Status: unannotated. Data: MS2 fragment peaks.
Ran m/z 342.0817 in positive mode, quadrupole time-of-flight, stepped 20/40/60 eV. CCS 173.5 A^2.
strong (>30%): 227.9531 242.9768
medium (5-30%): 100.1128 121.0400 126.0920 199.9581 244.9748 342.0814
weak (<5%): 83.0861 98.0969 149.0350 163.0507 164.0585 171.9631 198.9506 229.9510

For [M+H]+ the neutral molecule weighs 342.0817 - 1.0073 = 341.0744.
Elemental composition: C14H20BrN3O2, +1.6 ppm, RDBE 6.
Given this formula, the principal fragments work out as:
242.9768 C8H8BrN2O2+, loss of C6H13N
227.9531 C7H5BrN2O2+, loss of C7H16N
199.9581 C6H5BrN2O+, loss of C8H16NO
126.0920 C7H12NO+, loss of C7H9BrN2O
100.1128 C6H14N+, loss of C8H7BrN2O2
Hit: N-(5-bromo-6-methoxy-4-methylpyridin-3-yl)-2-ethylpyrrolidine-1-carboxamide, C14H20BrN3O2, C(C)C1CCCN1C(=O)Nc1cnc(OC)c(Br)c1C
